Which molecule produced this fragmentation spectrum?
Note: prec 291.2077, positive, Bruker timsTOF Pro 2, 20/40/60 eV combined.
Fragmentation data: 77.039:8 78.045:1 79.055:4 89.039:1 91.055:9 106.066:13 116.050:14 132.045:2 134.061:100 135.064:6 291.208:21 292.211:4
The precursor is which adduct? [M+H]+
Which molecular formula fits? C17H26N2O2
In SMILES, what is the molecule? CNc1ccccc1C(=O)NCC1CCCOC1C(C)C
